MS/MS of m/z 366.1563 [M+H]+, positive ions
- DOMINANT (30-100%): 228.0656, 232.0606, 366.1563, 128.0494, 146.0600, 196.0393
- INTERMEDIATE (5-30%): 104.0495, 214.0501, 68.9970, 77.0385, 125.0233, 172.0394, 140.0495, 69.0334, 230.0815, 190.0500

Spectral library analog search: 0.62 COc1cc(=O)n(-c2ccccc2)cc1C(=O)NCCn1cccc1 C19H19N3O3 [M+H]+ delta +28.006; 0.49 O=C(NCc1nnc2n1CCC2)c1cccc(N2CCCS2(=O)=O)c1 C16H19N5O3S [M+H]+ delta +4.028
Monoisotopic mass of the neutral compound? 365.1488
Candidate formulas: C12H24F4N3O3P (-0.3 ppm), C19H19N5O3 (+0.6 ppm), C16H26ClF2N3S (-3.8 ppm), C18H23NO7 (+4.3 ppm); 35 CHNOPSFCl formulas within 5 ppm
Elemental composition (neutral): C19H19N5O3
Assign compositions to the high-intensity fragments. 228.0656 C13H10NO3+; 214.0501 C12H8NO3+; 196.0393 C12H6NO2+
Proposed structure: COc1cc(=O)n(-c2ccccc2)cc1C(=O)N1CCC(n2nccn2)C1
Instrument: Orbitrap ID-X, MSn scans merged into one pseudo-MS2
Collision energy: NCE 20/40/45/60 merged
